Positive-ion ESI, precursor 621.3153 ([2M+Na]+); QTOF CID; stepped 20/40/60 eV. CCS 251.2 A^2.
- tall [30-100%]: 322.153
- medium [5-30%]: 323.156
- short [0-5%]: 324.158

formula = C17H21N3O2
